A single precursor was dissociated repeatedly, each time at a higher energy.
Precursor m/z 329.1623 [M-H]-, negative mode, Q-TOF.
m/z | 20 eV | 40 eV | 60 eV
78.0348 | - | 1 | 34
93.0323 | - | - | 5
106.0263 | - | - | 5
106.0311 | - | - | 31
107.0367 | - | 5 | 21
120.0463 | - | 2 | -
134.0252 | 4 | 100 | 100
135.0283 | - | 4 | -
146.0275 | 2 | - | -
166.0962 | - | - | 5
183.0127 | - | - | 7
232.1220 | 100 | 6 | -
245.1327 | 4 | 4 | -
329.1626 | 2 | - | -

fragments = 134.0252 C7H4NO2-, 106.0311 C6H4NO-, 78.0348 C5H4N-
formula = C17H22N4O3
smiles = Cc1noc(COc2ccc(NC(=O)CCC3CCNC3)cc2)n1
